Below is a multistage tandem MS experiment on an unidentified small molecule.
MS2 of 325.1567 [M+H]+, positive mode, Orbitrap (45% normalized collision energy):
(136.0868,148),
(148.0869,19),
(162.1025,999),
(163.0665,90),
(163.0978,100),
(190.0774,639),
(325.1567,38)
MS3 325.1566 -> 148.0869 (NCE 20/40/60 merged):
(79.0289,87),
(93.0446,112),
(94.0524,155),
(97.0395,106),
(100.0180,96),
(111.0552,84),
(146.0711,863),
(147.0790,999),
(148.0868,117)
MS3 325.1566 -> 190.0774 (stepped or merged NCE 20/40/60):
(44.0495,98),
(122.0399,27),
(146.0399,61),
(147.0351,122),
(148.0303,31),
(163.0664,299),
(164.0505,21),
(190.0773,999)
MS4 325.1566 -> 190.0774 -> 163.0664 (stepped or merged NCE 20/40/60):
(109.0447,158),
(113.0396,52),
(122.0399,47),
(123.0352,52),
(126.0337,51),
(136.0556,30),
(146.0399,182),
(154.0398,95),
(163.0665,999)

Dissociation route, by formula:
C17H18FN6+ -(C9H8FN3)-> C8H10N3+
C17H18FN6+ -(C7H9N3)-> C10H9FN3+ -(CHN)-> C9H8FN2+
Formula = C17H17FN6
Smiles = Cc1ccnc(N2CCN(c3ncnc4cc(F)ccc34)CC2)n1
